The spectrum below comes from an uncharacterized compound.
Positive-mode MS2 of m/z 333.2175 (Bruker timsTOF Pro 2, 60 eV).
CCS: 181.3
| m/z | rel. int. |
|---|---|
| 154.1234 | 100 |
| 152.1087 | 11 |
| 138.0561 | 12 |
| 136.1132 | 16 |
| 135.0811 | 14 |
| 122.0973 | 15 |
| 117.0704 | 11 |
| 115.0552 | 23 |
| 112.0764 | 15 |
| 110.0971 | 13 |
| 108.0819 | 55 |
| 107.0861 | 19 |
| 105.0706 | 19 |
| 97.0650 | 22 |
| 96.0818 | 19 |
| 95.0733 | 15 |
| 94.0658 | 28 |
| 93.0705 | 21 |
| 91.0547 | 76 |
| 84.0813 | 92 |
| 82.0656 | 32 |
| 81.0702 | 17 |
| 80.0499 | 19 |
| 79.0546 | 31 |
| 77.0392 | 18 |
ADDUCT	[M+H]+
FORMULA	C19H28N2O3
SMILES	Cc1ccccc1OCCN1CCC(C2OCCC2C(N)=O)CC1
NAME	(2R,3S)-2-{1-[2-(2-methylphenoxy)ethyl]piperidin-4-yl}oxolane-3-carboxamide
